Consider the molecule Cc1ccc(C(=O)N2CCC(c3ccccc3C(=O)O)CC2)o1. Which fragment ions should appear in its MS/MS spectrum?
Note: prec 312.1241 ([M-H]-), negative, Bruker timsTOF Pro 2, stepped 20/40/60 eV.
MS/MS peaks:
mass/charge	Relative	Ion
268.135	100	C17H18NO2-
312.125	58	C18H18NO4-
81.035	22	C5H5O-
186.092	14	C12H12NO-
150.055	4	C8H8NO2-
80.027	3	C5H4O-
CCS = 185.2
